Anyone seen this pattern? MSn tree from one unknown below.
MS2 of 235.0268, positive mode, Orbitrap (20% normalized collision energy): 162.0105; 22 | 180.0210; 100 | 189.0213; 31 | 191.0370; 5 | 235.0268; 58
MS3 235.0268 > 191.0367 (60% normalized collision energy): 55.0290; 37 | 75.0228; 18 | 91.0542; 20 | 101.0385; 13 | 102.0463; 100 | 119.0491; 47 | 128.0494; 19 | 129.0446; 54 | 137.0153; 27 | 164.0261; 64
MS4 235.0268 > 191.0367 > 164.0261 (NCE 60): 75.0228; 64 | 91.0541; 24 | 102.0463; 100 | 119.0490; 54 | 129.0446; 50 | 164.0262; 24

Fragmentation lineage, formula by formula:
C11H8ClN2O2+ -(CO2)-> C10H8ClN2+ -(CHN)-> C9H7ClN+
Q: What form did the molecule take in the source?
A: [M+H]+
Q: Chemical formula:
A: C11H7ClN2O2
Q: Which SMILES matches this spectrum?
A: O=C(O)c1cc(-c2ccccc2Cl)ncn1
